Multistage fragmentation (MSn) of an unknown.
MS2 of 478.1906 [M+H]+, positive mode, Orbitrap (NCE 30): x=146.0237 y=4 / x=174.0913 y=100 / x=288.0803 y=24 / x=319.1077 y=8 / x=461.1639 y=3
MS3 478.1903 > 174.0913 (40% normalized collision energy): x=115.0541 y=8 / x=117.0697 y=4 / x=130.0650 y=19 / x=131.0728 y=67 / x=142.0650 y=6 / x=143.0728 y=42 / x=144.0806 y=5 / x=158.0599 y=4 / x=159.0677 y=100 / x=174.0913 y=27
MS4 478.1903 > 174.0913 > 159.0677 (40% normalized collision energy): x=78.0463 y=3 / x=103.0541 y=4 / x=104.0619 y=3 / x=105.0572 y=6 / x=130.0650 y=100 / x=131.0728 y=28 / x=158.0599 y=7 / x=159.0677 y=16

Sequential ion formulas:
C25H28N5O3S+ -(C14H16N4O2S)-> C11H12NO+ -(CH3)-> C10H9NO+
- From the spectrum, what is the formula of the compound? C25H27N5O3S
- Canonical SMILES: COc1ccc2[nH]cc(CCNC(=O)c3cccc(NC(=O)c4nnc(CC(C)C)s4)c3)c2c1
- Best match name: N-(3-{[2-(5-METHOXY-1H-INDOL-3-YL)ETHYL]CARBAMOYL}PHENYL)-5-(2-METHYLPROPYL)-1,3,4-THIADIAZOLE-2-CARBOXAMIDE
